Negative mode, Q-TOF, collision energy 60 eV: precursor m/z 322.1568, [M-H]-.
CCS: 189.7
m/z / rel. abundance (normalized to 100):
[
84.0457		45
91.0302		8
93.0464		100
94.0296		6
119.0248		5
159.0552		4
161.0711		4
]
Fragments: 161.0711 C9H9N2O-; 119.0248 C6H3N2O-; 93.0464 C5H5N2-; 91.0302 C5H3N2-; 84.0457 C4H6NO-
Formula: C19H21N3O2
Smiles: c1c(C)cc(C)cc1CNC(=O)c1ccnc(NC(=O)C2CC2)c1
